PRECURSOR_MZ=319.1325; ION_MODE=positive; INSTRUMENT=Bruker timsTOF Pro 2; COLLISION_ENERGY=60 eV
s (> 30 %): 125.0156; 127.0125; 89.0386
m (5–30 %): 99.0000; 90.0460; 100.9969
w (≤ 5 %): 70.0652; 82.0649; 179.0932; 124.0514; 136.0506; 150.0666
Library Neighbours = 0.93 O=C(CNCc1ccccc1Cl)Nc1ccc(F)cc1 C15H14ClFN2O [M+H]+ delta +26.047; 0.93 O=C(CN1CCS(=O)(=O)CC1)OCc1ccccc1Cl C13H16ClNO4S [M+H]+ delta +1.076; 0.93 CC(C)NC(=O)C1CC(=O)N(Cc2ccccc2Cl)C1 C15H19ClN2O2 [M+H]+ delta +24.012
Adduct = [M+H]+
Neutral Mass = 318.1247
Candidate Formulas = C16H19ClN4O (+1.5 ppm), C12H24ClFO6 (+2.1 ppm), C10H21ClF2N4O3 (-5.7 ppm), C15H20F2O5 (-8.4 ppm), C9H18N8O3S (+9.3 ppm); 55 CHNOPSFCl formulas within 10 ppm
Formula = C16H19ClN4O
Diagnostic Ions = 125.0156 = chlorobenzyl
Smiles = CN1CCN(c2cncc(OCc3cccc(Cl)c3)n2)CC1
